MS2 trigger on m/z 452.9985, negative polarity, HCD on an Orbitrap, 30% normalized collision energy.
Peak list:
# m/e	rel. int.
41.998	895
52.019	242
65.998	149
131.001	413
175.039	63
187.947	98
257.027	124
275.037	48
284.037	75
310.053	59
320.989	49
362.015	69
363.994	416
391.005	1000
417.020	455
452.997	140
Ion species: [M-H]-. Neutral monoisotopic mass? 454.0060. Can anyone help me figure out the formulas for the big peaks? 417.020 C18H13N2O6S2-; 187.947 C5H2NO3S2-; 131.001 C4H4ClN2O-; 65.998 C3NO-; 52.019 C3H2N-. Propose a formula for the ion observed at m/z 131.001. C4H4ClN2O-. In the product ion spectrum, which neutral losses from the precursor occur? ClH (hydrogen chloride) to 417.020. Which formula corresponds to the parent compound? C18H15ClN2O6S2. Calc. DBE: 12. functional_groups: ketone, sulfonamide, benzene ring, thiophene, aryl chloride. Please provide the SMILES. C(=O)(Cc1cc2c(cc1C)OCO2)c1sccc1S(=O)(=O)Nc1onc(C)c1Cl. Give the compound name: Sitaxsentan.
